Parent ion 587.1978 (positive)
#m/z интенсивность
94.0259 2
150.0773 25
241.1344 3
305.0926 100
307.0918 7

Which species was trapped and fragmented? [2M+Na]+. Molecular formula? C13H18N2O3S. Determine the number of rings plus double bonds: 6. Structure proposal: NC(=O)C1CCCN(S(=O)(=O)Cc2ccccc2)C1. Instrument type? Bruker timsTOF Pro 2. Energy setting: 60 eV. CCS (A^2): 230.1.
